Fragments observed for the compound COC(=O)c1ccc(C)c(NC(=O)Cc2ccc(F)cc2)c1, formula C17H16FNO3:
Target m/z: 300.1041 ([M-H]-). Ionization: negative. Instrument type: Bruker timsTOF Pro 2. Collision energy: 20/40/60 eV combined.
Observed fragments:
dominant [> 30 %]	109.0464 [C7H6F-],135.0255 [C8H4FO-],300.1045 [C17H15FNO3-]
intermediate [5–30 %]	105.0588 [C7H7N-],149.0480 [C8H7NO2-],164.0719 [C9H10NO2-],190.0513 [C10H8NO3-],268.0778 [C16H11FNO2-]
minor [≤ 5 %]	131.0374 [C8H5NO-]
Ion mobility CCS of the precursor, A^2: 175.3
